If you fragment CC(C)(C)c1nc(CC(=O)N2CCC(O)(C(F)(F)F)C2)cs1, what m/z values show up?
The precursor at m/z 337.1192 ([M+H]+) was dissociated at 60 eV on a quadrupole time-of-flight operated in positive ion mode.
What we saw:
98.0065 | 100
154.0687 | 30 = C8H12NS+
70.9957 | 29
138.0529 | 27 = C5H7F3N+
156.0635 | 16 = C5H9F3NO+
91.0360 | 12 = C4H5F2+
112.0222 | 9
118.0464 | 4 = C5H6F2N+
167.0406 | 4
140.0528 | 3 = C7H10NS+
182.0636 | 3 = C9H12NOS+
139.0457 | 2
CCS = 176.7
